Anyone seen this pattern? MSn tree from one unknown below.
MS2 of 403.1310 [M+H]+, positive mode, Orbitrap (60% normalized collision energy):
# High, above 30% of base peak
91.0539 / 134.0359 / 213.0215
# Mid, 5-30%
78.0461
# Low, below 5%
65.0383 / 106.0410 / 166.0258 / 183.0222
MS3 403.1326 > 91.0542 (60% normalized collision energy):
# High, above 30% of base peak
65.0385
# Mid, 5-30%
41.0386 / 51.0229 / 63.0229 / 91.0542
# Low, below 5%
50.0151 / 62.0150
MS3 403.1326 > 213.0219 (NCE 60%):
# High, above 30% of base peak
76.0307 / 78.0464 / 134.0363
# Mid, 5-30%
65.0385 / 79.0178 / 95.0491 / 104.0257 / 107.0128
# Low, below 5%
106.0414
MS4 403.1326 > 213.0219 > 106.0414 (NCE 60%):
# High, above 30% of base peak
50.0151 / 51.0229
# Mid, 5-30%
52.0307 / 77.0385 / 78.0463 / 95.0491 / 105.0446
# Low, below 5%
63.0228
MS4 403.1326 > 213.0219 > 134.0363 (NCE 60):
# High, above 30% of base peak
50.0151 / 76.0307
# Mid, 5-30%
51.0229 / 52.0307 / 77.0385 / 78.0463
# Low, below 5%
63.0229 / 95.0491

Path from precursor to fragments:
C20H23N2O5S+ -(C13H16N2O5S)-> C7H7+
C20H23N2O5S+ -(C11H14N2O)-> C9H9O4S+ -(C2H3O3S)-> C7H6O+
C20H23N2O5S+ -(C11H14N2O)-> C9H9O4S+ -(CH3O2S)-> C8H6O2+
Which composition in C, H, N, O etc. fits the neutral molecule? C20H22N2O5S. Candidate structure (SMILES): COc1ccc(S(C)(=O)=O)cc1C(=O)NC1CCN(Cc2ccccc2)C1=O.
